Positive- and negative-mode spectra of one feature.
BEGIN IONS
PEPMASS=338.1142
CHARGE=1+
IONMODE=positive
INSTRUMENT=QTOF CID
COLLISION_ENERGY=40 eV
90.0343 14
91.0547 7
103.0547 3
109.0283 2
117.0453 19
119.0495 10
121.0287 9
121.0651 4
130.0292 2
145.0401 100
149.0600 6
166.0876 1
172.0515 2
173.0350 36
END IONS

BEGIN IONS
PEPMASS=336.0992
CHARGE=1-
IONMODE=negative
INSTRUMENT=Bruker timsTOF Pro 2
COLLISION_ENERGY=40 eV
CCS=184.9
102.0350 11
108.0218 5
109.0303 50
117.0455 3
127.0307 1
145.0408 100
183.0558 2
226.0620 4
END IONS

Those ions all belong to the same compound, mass 337.1069 from 338.1142 as [M+H]+; 337.1065 from 336.0992 as [M-H]-.
formula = C18H15N3O4
fragments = from the [M-H]- precursor, 226.0620 C12H8N3O2-; 145.0408 C8H5N2O-; 117.0455 C7H5N2-; 109.0303 C6H5O2-; 102.0350 C7H4N-
smiles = O=C(NCC1COc2ccccc2O1)c1n[nH]c(=O)c2ccccc12
